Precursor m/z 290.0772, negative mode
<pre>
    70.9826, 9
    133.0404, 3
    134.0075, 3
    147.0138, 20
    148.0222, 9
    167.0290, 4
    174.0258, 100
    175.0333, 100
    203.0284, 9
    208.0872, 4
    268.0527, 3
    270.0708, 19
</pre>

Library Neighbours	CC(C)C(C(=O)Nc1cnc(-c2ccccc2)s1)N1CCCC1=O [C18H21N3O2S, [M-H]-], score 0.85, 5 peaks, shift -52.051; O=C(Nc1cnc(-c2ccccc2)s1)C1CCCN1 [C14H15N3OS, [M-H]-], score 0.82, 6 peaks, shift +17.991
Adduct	[M-H]-
Neutral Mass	291.0842
Formula	C14H14FN3OS
Neutral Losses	FH (hydrogen fluoride) to 270.0708
Smiles	C1NC(C(=O)Nc2cnc(-c3ccccc3)s2)CC1F
Instrument	Bruker timsTOF Pro 2
Collision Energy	40 eV
Ccs	178.3
